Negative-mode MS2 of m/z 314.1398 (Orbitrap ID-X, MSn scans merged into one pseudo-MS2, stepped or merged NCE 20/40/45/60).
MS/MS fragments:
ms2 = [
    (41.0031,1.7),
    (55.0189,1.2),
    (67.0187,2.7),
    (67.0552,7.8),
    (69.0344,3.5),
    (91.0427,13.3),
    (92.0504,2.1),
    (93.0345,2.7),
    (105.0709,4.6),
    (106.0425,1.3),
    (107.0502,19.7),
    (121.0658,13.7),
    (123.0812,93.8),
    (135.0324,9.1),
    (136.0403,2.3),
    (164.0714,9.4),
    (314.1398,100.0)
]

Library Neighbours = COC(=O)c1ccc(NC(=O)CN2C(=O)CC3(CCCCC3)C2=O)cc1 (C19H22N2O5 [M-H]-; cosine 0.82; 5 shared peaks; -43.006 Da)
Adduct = [M-H]-
Candidate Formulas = C18H21NO4 (+0.1 ppm), C10H23ClFN5O3 (-0.9 ppm), C10H25N3O6S (+2.1 ppm), C15H22FNO5 (-3.6 ppm), C11H18FN7O3 (+5.0 ppm); 18 CHNOPSFCl formulas within 5 ppm
Formula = C18H21NO4
Fragments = 123.0812 C8H11O-; 121.0658 C8H9O-; 107.0502 C7H7O-
Smiles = CCOC(=O)c1ccc(NC(=O)CCc2ccc(CC)o2)cc1
